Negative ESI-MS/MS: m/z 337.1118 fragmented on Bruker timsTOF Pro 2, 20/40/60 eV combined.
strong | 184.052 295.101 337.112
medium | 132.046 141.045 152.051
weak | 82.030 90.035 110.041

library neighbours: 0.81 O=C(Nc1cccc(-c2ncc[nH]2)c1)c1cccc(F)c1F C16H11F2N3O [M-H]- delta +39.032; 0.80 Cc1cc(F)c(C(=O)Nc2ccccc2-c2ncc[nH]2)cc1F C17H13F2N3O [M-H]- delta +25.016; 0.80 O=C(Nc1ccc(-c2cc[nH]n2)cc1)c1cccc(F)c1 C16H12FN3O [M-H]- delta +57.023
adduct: [M-H]-
candidate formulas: C10H22N6O3S2 (-1.2 ppm), C18H15FN4O2 (+3.5 ppm), C9H19ClN8O4 (-8.0 ppm); 73 CHNOPSFCl formulas within 10 ppm
formula: C18H15FN4O2
fragments: 295.101 C16H12FN4O-, 141.045 C9H5N2-, 110.041 C6H5FN-, 90.035 C6H4N-
groups: amide; benzene ring; imidazole; aryl fluoride
smiles: CC(=O)Nc1ccc(F)c(C(=O)Nc2cccc(-c3ncc[nH]3)c2)c1
